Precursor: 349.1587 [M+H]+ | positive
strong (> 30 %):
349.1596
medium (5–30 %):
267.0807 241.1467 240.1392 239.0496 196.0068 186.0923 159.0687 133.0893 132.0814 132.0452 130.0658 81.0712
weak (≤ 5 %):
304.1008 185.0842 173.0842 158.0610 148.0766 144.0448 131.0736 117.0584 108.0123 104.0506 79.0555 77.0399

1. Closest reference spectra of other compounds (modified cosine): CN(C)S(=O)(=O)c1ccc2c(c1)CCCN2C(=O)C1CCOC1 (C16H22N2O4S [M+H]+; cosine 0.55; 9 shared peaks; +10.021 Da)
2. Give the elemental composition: C18H24N2O3S
3. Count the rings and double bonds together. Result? 8
4. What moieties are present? amide; sulfonamide; benzene ring
5. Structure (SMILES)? CN(C)S(=O)(=O)c1ccc2c(c1)CCCN2C(=O)C1CC=CCC1
6. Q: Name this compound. 1-(cyclohex-3-ene-1-carbonyl)-N,N-dimethyl-1,2,3,4-tetrahydroquinoline-6-sulfonamide
7. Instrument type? Bruker timsTOF Pro 2
8. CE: stepped 20/40/60 eV
9. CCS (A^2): 187.6
